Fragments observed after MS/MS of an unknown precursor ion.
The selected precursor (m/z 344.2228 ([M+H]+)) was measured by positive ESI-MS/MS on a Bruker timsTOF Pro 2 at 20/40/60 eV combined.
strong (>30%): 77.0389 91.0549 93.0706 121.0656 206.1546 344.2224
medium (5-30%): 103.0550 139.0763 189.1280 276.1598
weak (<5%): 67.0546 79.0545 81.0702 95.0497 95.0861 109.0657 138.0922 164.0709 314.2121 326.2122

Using [M+H]+, the arithmetic 344.2228 - 1.0073 gives 343.2155 Da for M.
Filtering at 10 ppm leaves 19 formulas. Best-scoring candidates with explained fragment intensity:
C14H29N7OS +0.3 ppm, 100%
C21H29NO3 +2.3 ppm, 100%
C15H30N5O2P +5.3 ppm, 100%
Equal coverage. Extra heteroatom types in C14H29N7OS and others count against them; C21H29NO3 stands (+2.3 ppm, RDBE 8).
Top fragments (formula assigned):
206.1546 C13H20NO+, loss of C8H10O2
121.0656 C8H9O+, loss of C13H21NO2
93.0706 C7H9+, loss of C14H21NO3
91.0549 C7H7+, loss of C14H23NO3; benzyl/tropylium
77.0389 C6H5+, loss of C15H25NO3; phenyl
Cleaved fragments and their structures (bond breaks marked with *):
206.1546 *NCCc1ccc(OC2CCCC2)cc1
121.0656 *CCc1ccc(O*)cc1
93.0706 *Cc1ccc(*)cc1
91.0549 *Cc1ccc(*)cc1
Solution: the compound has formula C21H29NO3 and SMILES O=C(NCCc1ccc(OC2CCCC2)cc1)C1CC12CCOCC2.
